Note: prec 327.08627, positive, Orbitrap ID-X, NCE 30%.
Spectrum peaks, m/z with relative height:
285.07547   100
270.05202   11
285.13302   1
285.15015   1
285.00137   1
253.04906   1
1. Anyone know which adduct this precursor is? [M+H]+
2. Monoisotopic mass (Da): 326.0790
3. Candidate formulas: C18H14O6 (-0.1 ppm), C11H14N6O4S (-2.2 ppm), C12H15N4O5P (+3.0 ppm), C7H17ClF2N4O6 (-4.5 ppm); 44 CHNOPSFCl formulas within 5 ppm
4. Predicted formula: C18H14O6
5. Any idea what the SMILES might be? COc1c(OC(C)=O)cc(O)c2c(=O)cc(-c3ccccc3)oc12
6. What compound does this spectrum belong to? 5-Hydroxy-7-acetoxy-8-methoxyflavone
